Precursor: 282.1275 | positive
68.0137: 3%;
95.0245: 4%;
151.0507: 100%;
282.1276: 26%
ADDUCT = [M+H]+
FORMULA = C13H19N3O2S
FRAGMENTS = 151.0507 C7H7N2O2+; 95.0245 C4H3N2O+
RDBE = 6
SMILES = CC1CN(C(=O)c2cc3n(n2)CCCO3)CC(C)S1
INSTRUMENT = Bruker timsTOF Pro 2
COLLISION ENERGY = 20/40/60 eV combined
CCS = 162.2
